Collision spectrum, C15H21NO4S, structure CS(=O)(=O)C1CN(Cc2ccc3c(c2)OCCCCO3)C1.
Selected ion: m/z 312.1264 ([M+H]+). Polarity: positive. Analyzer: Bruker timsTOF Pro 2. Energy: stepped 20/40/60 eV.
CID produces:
77.0394=3  123.0448=32  135.0448=13  177.0918=100
